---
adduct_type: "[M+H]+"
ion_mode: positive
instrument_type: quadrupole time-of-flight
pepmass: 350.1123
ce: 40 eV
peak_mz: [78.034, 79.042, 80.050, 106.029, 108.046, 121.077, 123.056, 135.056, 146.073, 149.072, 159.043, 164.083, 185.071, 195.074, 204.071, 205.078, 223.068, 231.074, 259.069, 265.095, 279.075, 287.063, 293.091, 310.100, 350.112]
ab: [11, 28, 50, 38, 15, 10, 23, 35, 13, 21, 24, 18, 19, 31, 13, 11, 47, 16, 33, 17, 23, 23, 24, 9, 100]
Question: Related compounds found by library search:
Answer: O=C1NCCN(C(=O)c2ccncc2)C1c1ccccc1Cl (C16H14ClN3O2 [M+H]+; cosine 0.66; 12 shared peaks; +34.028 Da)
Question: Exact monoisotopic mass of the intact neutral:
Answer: 349.1038
Question: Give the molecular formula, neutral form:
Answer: C17H14F3N3O2
Question: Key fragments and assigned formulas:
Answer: 293.091 C15H12F3N2O+; 259.069 C11H10F3N2O2+; 223.068 C11H9F2N2O+; 159.043 C8H6F3+; 135.056 C7H7N2O+; 106.029 C6H4NO+; 80.050 C5H6N+; 79.042 C5H5N+
Question: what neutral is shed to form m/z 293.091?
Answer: C2H3NO
Question: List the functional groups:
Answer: amide, lactam, benzene ring, pyridine, piperazine, trifluoromethyl
Question: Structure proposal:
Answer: O=C1NCCN(C(=O)c2ccncc2)C1c1ccccc1C(F)(F)F
